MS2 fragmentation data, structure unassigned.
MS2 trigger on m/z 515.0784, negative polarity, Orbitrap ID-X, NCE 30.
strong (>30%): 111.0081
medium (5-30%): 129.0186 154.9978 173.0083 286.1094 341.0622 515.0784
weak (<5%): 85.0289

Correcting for [M-H]-, the parent compound comes out at 515.0784 + 1.0073 = 516.0857 Da.
The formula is C20H23BCl2N2O9 (-3.3 ppm, RDBE 10).
How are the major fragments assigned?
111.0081 C5H3O3-, loss of C15H19BCl2N2O6
85.0289 C4H5O2-, loss of C16H17BCl2N2O7
Which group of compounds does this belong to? Benzoic acids and derivatives
The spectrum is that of Ixazomib, C20H23BCl2N2O9, SMILES CC(C)CC(NC(=O)CNC(=O)c1cc(Cl)ccc1Cl)B1OC(=O)C(CC(=O)O)(CC(=O)O)O1.
